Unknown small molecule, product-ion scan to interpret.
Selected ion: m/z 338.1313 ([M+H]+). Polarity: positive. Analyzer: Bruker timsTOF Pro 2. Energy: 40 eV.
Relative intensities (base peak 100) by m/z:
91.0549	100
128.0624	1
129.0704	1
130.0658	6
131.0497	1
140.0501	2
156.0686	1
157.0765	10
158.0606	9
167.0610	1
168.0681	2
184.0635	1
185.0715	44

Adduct [M+H]+ -> M = 338.1313 - 1.0073 = 337.1240 Da
Exam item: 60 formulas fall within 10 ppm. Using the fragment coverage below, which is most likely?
C16H17F2N3O3 +0.7 ppm, 100%
C11H15N9O4 -2.0 ppm, 100%
C19H16FN3O2 +4.1 ppm, 100%
C14H14F3N7 -6.7 ppm, 100%
Both C19H16FN3O2 and C11H15N9O4 annotate the same product ions, yet the formula is C19H16FN3O2 (+4.1 ppm, RDBE 13).
Product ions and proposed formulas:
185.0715 C11H9N2O+, loss of C8H8FNO
157.0765 C10H9N2+, loss of C9H8FNO2
Here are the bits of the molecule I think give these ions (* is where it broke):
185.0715 *C(=O)c1ccn(Cc2ccccc2)n1
157.0765 *c1ccn(Cc2ccccc2)n1
Everything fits O=C(c1ccn(Cc2ccccc2)n1)N1CCOc2ccc(F)cc21, a C19H16FN3O2 molecule.
